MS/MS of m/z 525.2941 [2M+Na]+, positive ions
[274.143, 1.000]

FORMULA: C14H21NO3
INSTRUMENT: Bruker timsTOF Pro 2
COLLISION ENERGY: stepped 20/40/60 eV
CCS: 232.9
